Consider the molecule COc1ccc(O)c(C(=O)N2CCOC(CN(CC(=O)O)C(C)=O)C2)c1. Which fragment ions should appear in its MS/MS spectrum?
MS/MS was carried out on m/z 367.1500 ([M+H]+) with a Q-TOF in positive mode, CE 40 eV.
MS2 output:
m_z: [82.0670,86.0597,88.0762,95.0498,100.0763,114.0561,123.0445,123.0503,147.1150,151.0402,156.0674,175.1083,217.1188]
i: [3,2,3,3,25,7,16,3,3,100,3,39,17]
Ion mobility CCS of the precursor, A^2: 183.0
